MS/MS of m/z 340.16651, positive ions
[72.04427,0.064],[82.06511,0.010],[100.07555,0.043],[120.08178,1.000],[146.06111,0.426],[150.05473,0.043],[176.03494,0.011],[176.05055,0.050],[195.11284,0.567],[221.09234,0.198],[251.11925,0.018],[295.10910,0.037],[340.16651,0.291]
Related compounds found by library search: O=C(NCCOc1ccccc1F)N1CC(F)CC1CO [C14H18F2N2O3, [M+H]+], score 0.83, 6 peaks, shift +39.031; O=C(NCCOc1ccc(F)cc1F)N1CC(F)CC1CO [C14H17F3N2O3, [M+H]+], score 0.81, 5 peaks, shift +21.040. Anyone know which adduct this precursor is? [M+H]+. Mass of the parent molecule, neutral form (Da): 339.1594. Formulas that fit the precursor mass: C12H27ClN5O2P (+0.4 ppm), C16H22FN3O4 (-0.6 ppm), C12H21N9OS (+0.8 ppm), C9H22FN9O2S (-2.6 ppm), C17H18FN7 (-4.5 ppm); 23 CHNOPSFCl formulas within 5 ppm. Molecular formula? C16H22FN3O4. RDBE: 7. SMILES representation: COc1cc(C(=O)N(C)C)ccc1NC(=O)N1CCC(F)(CO)C1. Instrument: Orbitrap ID-X. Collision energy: 20% (normalized).
